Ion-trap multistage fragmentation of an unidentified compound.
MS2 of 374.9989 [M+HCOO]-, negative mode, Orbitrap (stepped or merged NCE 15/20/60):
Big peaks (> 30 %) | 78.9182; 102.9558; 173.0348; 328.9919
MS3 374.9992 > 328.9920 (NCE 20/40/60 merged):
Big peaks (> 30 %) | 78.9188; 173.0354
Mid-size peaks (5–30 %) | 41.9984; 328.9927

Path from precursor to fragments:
C16H12BrN2O4- -(CH2O2)-> C15H10BrN2O2-
- Give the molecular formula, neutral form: C15H11BrN2O2
- SMILES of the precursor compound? O=C1Cc2cc(NC(=O)c3ccc(Br)cc3)ccc2N1
- State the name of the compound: 4-bromo-N-(2-oxoindolin-5-yl)benzamide
